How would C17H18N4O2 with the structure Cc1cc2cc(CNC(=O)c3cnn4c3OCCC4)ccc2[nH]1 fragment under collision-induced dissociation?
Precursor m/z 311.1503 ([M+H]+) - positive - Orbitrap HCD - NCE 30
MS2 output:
144.081 100 <C10H10N+>
151.050 13 <C7H7N2O2+>
168.077 5 <C7H10N3O2+>
223.025 3
224.028 6
